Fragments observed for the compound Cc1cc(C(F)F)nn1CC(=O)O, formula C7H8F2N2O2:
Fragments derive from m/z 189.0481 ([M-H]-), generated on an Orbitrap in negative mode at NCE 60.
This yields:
125.0515 100 C6H6FN2-
78.0343 64 C5H4N-
105.0453 49 C6H5N2-
104.0374 45 C6H4N2-
44.9977 21 CHO2-
